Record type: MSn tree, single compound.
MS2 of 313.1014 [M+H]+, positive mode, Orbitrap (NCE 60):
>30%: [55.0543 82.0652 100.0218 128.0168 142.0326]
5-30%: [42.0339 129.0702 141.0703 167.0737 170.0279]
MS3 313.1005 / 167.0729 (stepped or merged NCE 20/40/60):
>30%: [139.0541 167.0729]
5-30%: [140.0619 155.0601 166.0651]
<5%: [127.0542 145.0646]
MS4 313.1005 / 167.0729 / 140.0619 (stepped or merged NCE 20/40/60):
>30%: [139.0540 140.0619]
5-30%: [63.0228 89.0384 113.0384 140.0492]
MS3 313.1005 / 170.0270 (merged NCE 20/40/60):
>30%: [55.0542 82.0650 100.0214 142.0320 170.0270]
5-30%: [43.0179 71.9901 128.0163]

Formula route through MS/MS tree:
C17H17N2O2S+, minus C5H8NO2S gives C12H9N+, minus CHN gives C11H8+
C17H17N2O2S+, minus C10H9N gives C7H8NO2S+
- From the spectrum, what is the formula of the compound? C17H16N2O2S
- Which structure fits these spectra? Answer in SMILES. Cc1nc(SCC(=O)Nc2cccc3ccccc23)oc1C
